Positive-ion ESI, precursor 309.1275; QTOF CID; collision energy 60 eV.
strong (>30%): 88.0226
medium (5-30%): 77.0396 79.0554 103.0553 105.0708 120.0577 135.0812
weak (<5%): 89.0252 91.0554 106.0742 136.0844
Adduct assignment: [M+H]+
Assigned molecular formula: C15H20N2O3S
Precursor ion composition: C15H21N2O3S+
Assign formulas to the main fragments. 135.0812 C9H11O+, 105.0708 C8H9+, 103.0553 C8H7+, 88.0226 C3H6NS+, 79.0554 C6H7+
Key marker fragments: 91.0554 = benzyl/tropylium; 77.0396 = phenyl
Can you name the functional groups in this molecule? amide, methoxy, thioether, benzene ring
Canonical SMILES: COc1ccc(CCNC(=O)C2CSCN2C(C)=O)cc1
